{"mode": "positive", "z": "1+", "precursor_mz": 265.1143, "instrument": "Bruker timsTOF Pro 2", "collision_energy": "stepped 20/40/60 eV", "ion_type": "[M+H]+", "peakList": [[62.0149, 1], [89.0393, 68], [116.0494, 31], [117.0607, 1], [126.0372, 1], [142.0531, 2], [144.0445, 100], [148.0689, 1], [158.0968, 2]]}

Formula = C14H14F2N2O
Smiles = O=C(c1cc2ccccc2[nH]1)N(CC(F)F)C1CC1
